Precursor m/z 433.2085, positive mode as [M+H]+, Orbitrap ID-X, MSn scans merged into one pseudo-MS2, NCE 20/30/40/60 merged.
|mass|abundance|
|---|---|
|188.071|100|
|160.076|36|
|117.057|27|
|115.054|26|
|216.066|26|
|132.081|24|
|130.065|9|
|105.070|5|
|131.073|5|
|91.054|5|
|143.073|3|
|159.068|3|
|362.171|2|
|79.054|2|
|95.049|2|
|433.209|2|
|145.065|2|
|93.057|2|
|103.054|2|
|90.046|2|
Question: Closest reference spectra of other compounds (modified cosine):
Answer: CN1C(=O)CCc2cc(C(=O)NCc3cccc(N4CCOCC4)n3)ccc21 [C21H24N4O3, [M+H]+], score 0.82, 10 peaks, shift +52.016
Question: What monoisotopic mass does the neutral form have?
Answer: 432.2009
Question: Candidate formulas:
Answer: C27H26F2N2O (-0.2 ppm), C20H36Cl2F2O3 (+0.6 ppm), C21H28N4O6 (+0.8 ppm), C22H32N4OS2 (-1.2 ppm), C17H32F4N4S2 (+1.8 ppm); 73 CHNOPSFCl formulas within 5 ppm
Question: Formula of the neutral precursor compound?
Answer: C21H28N4O6
Question: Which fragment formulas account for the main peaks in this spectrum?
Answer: 188.071 C11H10NO2+; 160.076 C10H10NO+; 117.057 C8H7N+
Question: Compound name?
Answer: D-Ala-Lys-AMCA
Question: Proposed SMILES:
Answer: Cc1c(CC(=O)NCCCCC(NC(=O)C(C)N)C(=O)O)c(=O)oc2cc(N)ccc12
